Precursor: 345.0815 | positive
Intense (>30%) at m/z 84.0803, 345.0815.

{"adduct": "[M+H]+", "candidate_formulas": "C10H18ClF5N2OS (-1.8 ppm), C18H17ClN2OS (-2.3 ppm), C14H20Cl2F2O3 (-4.5 ppm); 56 CHNOPSFCl formulas within 5 ppm", "formula": "C18H17ClN2OS", "smiles": "O=C(CN1CCCC1)N1c2ccccc2Sc2ccc(Cl)cc21", "instrument": "Orbitrap ID-X", "collision_energy": "NCE 20"}
